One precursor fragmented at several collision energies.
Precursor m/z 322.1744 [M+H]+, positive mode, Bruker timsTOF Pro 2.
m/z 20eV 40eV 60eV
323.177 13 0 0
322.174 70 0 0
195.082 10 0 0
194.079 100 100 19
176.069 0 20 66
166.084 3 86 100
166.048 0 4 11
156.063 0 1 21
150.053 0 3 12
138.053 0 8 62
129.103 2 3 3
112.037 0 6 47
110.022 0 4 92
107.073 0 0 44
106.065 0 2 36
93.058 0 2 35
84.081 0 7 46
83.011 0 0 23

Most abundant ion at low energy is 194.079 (C8H11F3NO+); at high energy it is 166.084 (C7H11F3N+).
fragments	194.079 C8H11F3NO+; 176.069 C8H9F3N+; 166.084 C7H11F3N+; 166.048 C6H7F3NO+; 150.053 C6H7F3N+; 138.053 C5H7F3N+; 112.037 C3H5F3N+; 110.022 C3H3F3N+
formula	C14H22F3N3O2
smiles	O=C(NC1CCCCNC1=O)C1CCN(CC(F)(F)F)CC1
